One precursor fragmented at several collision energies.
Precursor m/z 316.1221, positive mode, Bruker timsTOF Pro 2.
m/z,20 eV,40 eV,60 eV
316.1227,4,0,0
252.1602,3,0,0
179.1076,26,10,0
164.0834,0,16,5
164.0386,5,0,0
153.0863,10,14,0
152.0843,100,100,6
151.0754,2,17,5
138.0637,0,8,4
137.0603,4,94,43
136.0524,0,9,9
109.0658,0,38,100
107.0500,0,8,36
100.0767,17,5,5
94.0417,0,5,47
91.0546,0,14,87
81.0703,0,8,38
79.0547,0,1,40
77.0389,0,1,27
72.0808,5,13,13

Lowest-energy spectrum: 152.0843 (C9H12O2+) on top. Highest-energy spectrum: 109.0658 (C7H9O+) on top.
Q: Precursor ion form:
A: [M+H]+
Q: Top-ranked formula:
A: C14H21NO5S
Q: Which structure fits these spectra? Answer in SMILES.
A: COc1cc(C)c(S(=O)(=O)C(C)C(=O)N(C)C)cc1OC
Q: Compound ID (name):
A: 2-(4,5-dimethoxy-2-methylbenzenesulfonyl)-N,N-dimethylpropanamide
